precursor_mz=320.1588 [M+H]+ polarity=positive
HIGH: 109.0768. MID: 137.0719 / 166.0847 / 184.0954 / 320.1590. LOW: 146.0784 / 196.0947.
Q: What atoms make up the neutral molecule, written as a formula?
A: C14H20F3N3O2
Q: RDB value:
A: 5
Q: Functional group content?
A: amide; alcohol; pyrazole; trifluoromethyl
Q: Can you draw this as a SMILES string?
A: Cc1c(CC(=O)N2CCCC(O)(C(F)(F)F)CC2)cnn1C
Q: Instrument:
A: Bruker timsTOF Pro 2
Q: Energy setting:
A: 40 eV
Q: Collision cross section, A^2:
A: 173.4
